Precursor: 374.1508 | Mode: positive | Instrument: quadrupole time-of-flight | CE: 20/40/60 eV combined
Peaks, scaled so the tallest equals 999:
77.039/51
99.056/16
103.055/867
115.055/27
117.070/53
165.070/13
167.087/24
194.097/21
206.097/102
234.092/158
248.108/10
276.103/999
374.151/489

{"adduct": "[M+H]+", "formula": "C22H19N3O3", "smiles": "c1ccc(-c2oc(CCC(=O)Nc3cc(C)on3)nc2-c2ccccc2)cc1"}
